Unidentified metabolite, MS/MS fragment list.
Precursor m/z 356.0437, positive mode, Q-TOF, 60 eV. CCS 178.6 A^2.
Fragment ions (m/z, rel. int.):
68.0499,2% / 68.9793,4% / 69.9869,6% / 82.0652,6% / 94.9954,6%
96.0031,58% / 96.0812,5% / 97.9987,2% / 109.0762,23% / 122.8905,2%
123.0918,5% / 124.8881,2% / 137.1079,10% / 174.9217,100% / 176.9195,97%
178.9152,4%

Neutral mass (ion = [M+H]+): 356.0437 - 1.0073 = 355.0364 Da.
The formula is C14H18BrN3OS (+2.9 ppm, RDBE 7).
How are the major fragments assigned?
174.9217 C5H4BrS+, loss of C9H15N3O
137.1079 C8H13N2+, loss of C6H6BrNOS
109.0762 C6H9N2+, loss of C8H10BrNOS
96.0031 C5H4S+, loss of C9H15BrN3O
94.9954 C5H3S+, loss of C9H16BrN3O
Possible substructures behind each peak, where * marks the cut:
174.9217 *Cc1cc(Br)cs1
137.1079 *Cc1c(C)nn(CC)c1C
96.0031 *Cc1cc(*)cs1
94.9954 *Cc1cc(*)cs1
Verdict: N-[(4-bromothiophen-2-yl)methyl]-2-(1-ethyl-3,5-dimethyl-1H-pyrazol-4-yl)acetamide, formula C14H18BrN3OS, SMILES CCn1nc(C)c(CC(=O)NCc2cc(Br)cs2)c1C.
Isomers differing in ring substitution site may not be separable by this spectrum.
